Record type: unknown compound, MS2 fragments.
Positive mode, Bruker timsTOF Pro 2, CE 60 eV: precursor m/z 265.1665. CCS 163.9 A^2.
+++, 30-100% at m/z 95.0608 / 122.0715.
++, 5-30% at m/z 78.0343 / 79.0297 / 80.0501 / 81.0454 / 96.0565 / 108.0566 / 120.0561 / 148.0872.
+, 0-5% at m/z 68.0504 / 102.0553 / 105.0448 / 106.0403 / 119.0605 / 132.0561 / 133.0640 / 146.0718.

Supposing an [M+H]+ ion, M works out to 265.1665 - 1.0073 = 264.1592 Da.
10 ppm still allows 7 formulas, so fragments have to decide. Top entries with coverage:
C10H21FN4O3 -2.1 ppm, 36%
C13H20N4O2 +2.3 ppm, 100%
C11H25N2O3P -4.0 ppm, 57%
C12H25ClN2O2 -4.7 ppm, 49%
Formula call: C13H20N4O2 | +2.3 ppm | RDBE 6
Fragments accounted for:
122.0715 C6H8N3+, loss of C7H13NO2
96.0565 C4H6N3+, loss of C9H15NO2
95.0608 C5H7N2+, loss of C8H14N2O2
80.0501 C5H6N+, loss of C8H15N3O2
79.0297 C4H3N2+, loss of C9H18N2O2
Structural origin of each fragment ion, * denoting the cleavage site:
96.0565 *N(*)c1ncccn1
79.0297 *c1ncccn1
Taken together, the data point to 2-(propan-2-yloxy)-1-[4-(pyrimidin-2-yl)piperazin-1-yl]ethan-1-one (C13H20N4O2; CC(C)OCC(=O)N1CCN(c2ncccn2)CC1).
